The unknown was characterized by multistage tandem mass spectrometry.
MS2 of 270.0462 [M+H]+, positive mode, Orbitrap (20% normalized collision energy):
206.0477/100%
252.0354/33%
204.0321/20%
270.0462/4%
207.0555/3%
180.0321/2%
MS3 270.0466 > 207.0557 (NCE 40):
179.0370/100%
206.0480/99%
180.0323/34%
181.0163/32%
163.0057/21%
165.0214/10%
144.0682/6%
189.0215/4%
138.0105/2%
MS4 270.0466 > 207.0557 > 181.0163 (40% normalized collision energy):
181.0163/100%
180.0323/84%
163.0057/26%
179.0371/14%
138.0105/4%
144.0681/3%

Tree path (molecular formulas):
C11H13ClN3OS+ -(CH3OS)-> C10H10ClN3+
1. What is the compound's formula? C11H12ClN3OS
2. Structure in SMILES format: C[S+]([O-])CCNc1ccc2cc(Cl)cnc2n1
